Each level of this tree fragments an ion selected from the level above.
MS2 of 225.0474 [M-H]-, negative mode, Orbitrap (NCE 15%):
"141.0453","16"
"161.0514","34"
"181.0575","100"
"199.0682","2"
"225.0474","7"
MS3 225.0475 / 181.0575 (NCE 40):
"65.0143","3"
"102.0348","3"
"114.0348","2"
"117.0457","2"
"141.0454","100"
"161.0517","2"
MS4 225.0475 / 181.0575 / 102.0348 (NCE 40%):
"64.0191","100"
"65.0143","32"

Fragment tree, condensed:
C10H7F2N2O2-, minus CO2 gives C9H7F2N2-, minus C2H3F2N gives C7H4N-
{"formula": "C10H8F2N2O2", "smiles": "Cn1c(C(F)(F)C(=O)O)nc2ccccc21"}
